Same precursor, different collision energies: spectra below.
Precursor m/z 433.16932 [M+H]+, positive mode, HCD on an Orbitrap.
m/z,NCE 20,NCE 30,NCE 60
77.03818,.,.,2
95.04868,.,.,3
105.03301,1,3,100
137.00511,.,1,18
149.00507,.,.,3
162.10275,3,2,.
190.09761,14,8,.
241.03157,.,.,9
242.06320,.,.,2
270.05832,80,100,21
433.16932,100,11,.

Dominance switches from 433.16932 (C24H25N4O2S+) to 105.03301 (C7H5O+) across the collision energy range.
Determine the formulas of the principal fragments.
270.05832 C15H12NO2S+; 190.09761 C10H12N3O+; 137.00511 C7H5OS+; 105.03301 C7H5O+
Determine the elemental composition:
C24H24N4O2S
Which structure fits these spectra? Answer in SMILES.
O=C(c1ccccc1)N1CCc2sc(C(=O)N3CCN(c4ccccn4)CC3)cc2C1
Identity:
1-{5-BENZOYL-4H,5H,6H,7H-THIENO[3,2-C]PYRIDINE-2-CARBONYL}-4-(PYRIDIN-2-YL)PIPERAZINE
